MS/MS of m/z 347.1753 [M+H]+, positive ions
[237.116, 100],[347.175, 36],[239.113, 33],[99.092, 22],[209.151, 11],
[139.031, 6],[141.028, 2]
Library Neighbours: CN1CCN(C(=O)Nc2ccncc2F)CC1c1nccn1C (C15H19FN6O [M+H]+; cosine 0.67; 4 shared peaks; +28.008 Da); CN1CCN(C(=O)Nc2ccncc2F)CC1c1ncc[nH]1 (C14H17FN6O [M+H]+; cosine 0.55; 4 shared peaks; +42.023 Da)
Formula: C17H23ClN6
Groups: tertiary amine; benzene ring; piperazine; aryl chloride
Smiles: CC(c1ccccc1Cl)N1CCN(Cc2nnnn2C2CC2)CC1
Instrument: Bruker timsTOF Pro 2
Collision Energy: 20 eV
Ccs: 179.4
